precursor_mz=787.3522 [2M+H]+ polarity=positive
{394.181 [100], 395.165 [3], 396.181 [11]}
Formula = C19H27N3O4S
Instrument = Bruker timsTOF Pro 2
Collision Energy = 20 eV
Ccs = 271.6
